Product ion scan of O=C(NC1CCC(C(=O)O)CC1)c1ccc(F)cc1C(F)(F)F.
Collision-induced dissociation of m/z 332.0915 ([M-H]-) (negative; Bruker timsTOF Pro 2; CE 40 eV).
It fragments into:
124.0770:88 125.0609:22 143.0113:71 163.0177:999 168.0666:291
Collision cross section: 169.4
